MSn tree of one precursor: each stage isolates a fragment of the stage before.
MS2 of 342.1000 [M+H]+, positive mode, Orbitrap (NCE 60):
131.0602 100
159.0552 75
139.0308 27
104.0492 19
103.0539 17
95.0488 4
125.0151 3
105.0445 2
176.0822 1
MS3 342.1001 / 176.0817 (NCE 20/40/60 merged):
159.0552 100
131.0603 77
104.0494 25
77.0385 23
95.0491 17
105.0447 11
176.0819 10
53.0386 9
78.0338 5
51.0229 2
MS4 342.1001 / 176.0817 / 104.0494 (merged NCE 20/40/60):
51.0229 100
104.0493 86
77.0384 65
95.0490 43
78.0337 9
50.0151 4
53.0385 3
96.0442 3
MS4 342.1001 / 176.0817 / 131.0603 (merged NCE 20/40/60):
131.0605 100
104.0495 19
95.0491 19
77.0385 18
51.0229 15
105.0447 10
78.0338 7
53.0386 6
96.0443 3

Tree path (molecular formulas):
C18H17ClN3O2+, minus C9H7ClO gives C9H10N3O+, minus CH3NO gives C8H7N2+
1. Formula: C18H16ClN3O2
2. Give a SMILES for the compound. O=C(CCc1cccc(Cl)c1)NCc1nccnc1-c1ccco1
